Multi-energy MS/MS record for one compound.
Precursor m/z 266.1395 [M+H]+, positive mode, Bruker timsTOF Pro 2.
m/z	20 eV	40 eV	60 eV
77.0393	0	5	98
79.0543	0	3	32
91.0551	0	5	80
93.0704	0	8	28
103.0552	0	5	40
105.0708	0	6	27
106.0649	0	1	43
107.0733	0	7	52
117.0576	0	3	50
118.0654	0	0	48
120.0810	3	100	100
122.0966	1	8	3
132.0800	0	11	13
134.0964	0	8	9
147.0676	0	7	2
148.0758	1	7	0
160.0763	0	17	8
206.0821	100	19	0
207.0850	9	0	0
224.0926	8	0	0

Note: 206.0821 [C11H12NO3+] is the top peak at low CE, replaced by 120.0810 [C8H10N+] once the energy is high.
FRAGMENTS	206.0821 C11H12NO3+; 160.0763 C10H10NO+; 132.0800 C9H10N+; 120.0810 C8H10N+; 118.0654 C8H8N+; 117.0576 C8H7N+; 107.0733 C7H9N+; 106.0649 C7H8N+
FORMULA	C14H19NO4
SMILES	Cc1cc(C)c(C(=O)O)cc1NC(=O)COC(C)C
